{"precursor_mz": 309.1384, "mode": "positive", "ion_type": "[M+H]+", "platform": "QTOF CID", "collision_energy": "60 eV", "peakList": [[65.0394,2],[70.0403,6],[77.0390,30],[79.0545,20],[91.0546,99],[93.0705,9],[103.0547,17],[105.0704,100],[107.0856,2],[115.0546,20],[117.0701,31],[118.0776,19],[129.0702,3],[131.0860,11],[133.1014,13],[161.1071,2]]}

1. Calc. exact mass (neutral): 308.1307
2. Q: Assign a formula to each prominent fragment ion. 118.0776 C9H10+, 117.0701 C9H9+, 115.0546 C9H7+, 79.0545 C6H7+, 77.0390 C6H5+
3. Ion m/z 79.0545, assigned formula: C6H7+
4. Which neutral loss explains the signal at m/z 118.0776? C5H11N4O2S
5. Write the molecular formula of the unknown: C14H20N4O2S
6. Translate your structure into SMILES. CC(C)(C)c1ccc(S(=O)(=O)NCCn2cnnc2)cc1
